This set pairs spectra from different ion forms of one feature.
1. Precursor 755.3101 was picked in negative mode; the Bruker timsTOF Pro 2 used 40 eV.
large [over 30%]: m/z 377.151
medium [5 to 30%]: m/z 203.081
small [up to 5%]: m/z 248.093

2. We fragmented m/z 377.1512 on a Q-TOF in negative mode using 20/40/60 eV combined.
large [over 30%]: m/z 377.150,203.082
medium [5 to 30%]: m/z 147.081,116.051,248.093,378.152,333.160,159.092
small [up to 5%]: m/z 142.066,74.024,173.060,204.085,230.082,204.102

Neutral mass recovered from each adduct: 378.1587 from 755.3101 as [2M-H]-; 378.1585 from 377.1512 as [M-H]-.
- Which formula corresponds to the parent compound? C22H22N2O4
- Product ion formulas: from the [M-H]- precursor, 333.160 C21H21N2O2-, 248.093 C13H14NO4-, 203.082 C11H11N2O2-, 147.081 C10H11O-, 116.051 C8H6N-
- SMILES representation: N(C(=O)CC1CCOc2ccccc21)C(Cc1c[nH]c2ccccc12)C(=O)O
